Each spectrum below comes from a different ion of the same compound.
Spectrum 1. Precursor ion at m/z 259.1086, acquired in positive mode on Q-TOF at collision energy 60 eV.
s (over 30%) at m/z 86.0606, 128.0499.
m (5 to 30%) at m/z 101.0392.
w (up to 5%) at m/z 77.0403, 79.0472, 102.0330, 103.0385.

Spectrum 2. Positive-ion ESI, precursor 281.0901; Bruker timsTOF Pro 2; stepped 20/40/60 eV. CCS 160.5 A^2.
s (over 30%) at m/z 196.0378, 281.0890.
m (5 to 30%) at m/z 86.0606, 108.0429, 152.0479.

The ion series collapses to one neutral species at 258.1013 from 259.1086 as [M+H]+, 258.1009 from 281.0901 as [M+Na]+.
formula: C14H14N2O3
fragments: from the [M+Na]+ precursor, 196.0378 C10H7NNaO2+, 152.0479 C9H7NNa+, 108.0429 C4H7NNaO+, 86.0606 C4H8NO+
smiles: NC(=O)CCCOC(=O)c1nccc2ccccc12
name: 3-carbamoylpropyl isoquinoline-1-carboxylate
